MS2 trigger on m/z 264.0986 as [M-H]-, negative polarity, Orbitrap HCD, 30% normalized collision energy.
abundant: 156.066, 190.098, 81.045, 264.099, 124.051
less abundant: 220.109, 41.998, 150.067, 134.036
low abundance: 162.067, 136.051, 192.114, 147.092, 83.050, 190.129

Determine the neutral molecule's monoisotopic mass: 265.1063
Formula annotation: C12H15N3O4
Assign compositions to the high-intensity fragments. 220.109 C11H14N3O2-, 190.098 C10H12N3O-, 156.066 C7H10NO3-, 150.067 C7H8N3O-, 134.036 C6H4N3O-, 124.051 C5H6N3O-, 81.045 C4H5N2-, 41.998 CNO-
What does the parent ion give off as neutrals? CO2 (carbon dioxide) to 220.109
Any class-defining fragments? 41.998 = cyanate
In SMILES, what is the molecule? C(=O)(O)C12COCC1CN(C(=O)c1cn[nH]c1C)C2
